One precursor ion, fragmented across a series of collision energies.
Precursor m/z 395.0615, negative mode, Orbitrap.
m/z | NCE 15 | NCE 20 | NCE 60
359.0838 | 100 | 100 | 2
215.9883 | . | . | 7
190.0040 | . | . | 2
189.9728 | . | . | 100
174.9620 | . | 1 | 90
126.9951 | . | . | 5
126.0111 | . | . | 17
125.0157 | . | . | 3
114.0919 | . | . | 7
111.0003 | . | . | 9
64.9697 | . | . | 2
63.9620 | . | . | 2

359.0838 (C15H20ClN2O4S-) rules the low-energy spectrum, and 189.9728 (C6H5ClNO2S-) rules the high-energy one.
Q: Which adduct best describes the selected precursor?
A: [M+Cl]-
Q: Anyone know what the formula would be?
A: C15H21ClN2O4S
Q: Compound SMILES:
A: CC(NS(=O)(=O)c1ccc(Cl)cc1)C(=O)NCC1(O)CCCC1
